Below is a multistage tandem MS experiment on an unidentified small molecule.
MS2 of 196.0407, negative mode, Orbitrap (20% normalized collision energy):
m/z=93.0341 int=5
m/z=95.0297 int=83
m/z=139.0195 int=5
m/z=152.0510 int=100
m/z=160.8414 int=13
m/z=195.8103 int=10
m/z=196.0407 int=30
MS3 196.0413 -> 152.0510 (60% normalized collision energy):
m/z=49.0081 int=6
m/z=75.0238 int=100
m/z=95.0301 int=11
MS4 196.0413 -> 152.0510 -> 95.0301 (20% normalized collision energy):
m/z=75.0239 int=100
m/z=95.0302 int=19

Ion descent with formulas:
C9H7FNO3- -(CO2)-> C8H7FNO- -(C2H3NO)-> C6H4F-
Precursor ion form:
[M-H]-
Molecular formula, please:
C9H8FNO3
So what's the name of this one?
(3-Fluoro-benzoylamino)-acetic acid
Canonical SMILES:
O=C(O)CNC(=O)c1cccc(F)c1
